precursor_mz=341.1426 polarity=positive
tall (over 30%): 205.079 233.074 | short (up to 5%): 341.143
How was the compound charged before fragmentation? [M+H]+
What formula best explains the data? C18H20N4OS
Main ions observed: 233.074 C12H13N2OS+; 205.079 C11H13N2S+
Translate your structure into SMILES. Cc1ccc(C)c2sc(N(C)CC(=O)NCc3cccnc3)nc12
Which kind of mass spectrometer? Orbitrap ID-X
CE: 30% (normalized)
